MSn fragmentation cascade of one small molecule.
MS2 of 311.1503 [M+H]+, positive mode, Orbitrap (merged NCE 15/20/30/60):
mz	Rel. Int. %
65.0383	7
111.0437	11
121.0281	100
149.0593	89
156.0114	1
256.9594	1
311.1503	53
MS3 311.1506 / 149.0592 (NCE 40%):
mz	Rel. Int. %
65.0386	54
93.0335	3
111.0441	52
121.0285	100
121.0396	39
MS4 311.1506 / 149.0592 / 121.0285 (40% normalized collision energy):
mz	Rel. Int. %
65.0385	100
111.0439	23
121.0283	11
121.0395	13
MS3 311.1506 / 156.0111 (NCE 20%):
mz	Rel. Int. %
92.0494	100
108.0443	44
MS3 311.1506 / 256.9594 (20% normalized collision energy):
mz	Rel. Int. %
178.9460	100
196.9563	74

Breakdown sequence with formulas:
C17H19N4O2+, minus C8H10N4 gives C9H9O2+, minus C2H4 gives C7H5O2+
FORMULA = C17H18N4O2
SMILES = CCOc1ccc(C(=O)Nc2nc3cccnc3n2CC)cc1
